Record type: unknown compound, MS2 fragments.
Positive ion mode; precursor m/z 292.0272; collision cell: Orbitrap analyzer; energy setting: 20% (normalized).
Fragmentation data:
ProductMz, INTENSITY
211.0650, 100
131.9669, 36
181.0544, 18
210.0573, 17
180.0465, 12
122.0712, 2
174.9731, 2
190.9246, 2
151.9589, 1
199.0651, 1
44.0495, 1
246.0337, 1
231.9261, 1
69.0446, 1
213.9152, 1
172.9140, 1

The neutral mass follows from [M+H]+ as 292.0272 - 1.0073 = 291.0199 Da.
26 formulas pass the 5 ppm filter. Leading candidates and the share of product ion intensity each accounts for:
C8H16Cl2NO4P +1.8 ppm, 75%
C8H10ClN5O3S +2.2 ppm, 97%
C6H12ClF2N5S2 +2.9 ppm, 28%
C7H12Cl2FN3O4 +3.6 ppm, 67%
C8H9F4NO4S +3.7 ppm, 26%
Alternative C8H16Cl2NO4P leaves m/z 131.9669 unexplained; C8H10ClN5O3S annotates it as C4H3ClNS+.
Since C8H10ClN5O3S explains more fragment intensity than any rival, it was chosen (+2.2 ppm, RDBE 6).
Main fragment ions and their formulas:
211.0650 C8H11N4OS+, loss of ClNO2
210.0573 C8H10N4OS+, loss of ClHNO2
181.0544 C7H9N4S+, loss of CH2ClNO3
180.0465 C7H8N4S+, loss of CH3ClNO3
131.9669 C4H3ClNS+, loss of C4H8N4O3
Compound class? Thiazoles
Identification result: Thiamethoxam (C8H10ClN5O3S) with SMILES CN1COCN(Cc2cnc(Cl)s2)C1=N[N+](=O)[O-].
